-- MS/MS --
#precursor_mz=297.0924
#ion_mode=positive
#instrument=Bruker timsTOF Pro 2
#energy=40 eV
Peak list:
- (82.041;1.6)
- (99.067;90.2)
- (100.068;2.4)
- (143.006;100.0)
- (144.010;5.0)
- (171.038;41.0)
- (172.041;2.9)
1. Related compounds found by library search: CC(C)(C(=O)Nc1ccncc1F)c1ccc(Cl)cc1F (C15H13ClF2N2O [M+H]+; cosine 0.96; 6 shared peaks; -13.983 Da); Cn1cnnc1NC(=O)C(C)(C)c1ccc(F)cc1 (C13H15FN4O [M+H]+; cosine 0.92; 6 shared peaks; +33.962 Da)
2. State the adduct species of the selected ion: [M+H]+
3. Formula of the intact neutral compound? C13H14ClFN4O
4. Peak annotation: 171.038 C9H9ClF+, 99.067 C3H7N4+
5. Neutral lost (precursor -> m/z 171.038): C4H6N4O
6. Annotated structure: Cc1nc(NC(=O)C(C)(C)c2ccc(Cl)cc2F)n[nH]1
